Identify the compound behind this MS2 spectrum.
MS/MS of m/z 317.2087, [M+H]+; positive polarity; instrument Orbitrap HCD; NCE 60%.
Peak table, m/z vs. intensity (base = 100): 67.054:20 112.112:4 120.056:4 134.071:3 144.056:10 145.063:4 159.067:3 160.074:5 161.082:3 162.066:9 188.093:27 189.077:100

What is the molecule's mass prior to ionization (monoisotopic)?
316.2012
Single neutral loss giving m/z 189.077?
C7H16N2
Which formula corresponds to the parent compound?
C16H24N6O
Structure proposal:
Cc1nn(C)c(-n2cccn2)c1C(=O)NC1CCCC1N(C)C
